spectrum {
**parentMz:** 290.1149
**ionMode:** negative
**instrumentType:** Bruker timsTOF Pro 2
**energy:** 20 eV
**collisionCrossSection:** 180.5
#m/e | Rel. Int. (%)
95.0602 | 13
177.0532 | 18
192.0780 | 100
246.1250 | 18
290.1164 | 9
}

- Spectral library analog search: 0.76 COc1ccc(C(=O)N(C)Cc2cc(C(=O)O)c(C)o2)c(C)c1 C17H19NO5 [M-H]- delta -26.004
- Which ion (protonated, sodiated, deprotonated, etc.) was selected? [M-H]-
- Formulas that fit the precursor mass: C14H17N3O4 (+0.9 ppm), C11H18FN3O5 (-3.0 ppm), C13H22ClNO4 (-5.4 ppm), C9H17F4N3O3 (+5.4 ppm); 24 CHNOPSFCl formulas within 10 ppm
- Formula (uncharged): C14H17N3O4
- Compound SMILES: c1c(C(=O)N(C)Cc2cc(C(=O)O)c(C)o2)c(C)nn1C
